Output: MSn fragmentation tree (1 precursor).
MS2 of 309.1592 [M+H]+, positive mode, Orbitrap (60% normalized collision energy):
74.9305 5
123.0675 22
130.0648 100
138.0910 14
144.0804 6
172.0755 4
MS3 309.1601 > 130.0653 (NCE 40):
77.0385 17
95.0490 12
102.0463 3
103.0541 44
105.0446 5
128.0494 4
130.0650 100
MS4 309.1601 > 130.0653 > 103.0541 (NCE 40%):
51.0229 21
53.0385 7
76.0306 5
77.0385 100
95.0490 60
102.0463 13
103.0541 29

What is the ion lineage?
C19H21N2O2+ -(C10H13NO2)-> C9H8N+ -(CHN)-> C8H7+
FORMULA: C19H20N2O2
SMILES: COc1ccc(C)cc1NC(=O)CCc1cccc2[nH]ccc12
NAME: 3-(1H-INDOL-4-YL)-N-(2-METHOXY-5-METHYLPHENYL)PROPANAMIDE
